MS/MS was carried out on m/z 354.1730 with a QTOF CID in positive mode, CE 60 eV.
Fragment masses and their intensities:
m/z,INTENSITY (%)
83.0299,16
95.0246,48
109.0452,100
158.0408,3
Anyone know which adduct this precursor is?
[M+H]+
Possible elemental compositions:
C10H23N7O7 (-0.5 ppm), C19H20FN5O (+1.5 ppm), C14H27NO9 (-8.1 ppm), C13H24F5NO4 (+9.0 ppm); 45 CHNOPSFCl formulas within 10 ppm
Which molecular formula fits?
C19H20FN5O
Major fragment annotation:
109.0452 C7H6F+; 95.0246 C4H3N2O+
Product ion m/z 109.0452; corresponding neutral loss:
C12H15N5O
Structural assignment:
O=C(Nc1ccnn1Cc1ccccc1F)c1ccn(C2CCCC2)n1
